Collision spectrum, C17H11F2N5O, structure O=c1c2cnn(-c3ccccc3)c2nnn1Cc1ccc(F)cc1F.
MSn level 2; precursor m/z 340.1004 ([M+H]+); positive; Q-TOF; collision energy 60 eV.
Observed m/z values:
[127.0360 <100> | 101.0200 <9> | 107.0296 <7>]
